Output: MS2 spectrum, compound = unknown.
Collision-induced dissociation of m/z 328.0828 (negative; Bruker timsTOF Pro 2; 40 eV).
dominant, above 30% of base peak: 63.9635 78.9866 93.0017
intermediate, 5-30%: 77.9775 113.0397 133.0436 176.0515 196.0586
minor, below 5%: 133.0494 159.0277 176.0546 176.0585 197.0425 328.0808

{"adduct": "[M-H]-", "formula": "C15H17F2NO3S", "smiles": "O=C(NC1CCCS(=O)(=O)C1)C1CC1c1cccc(F)c1F"}
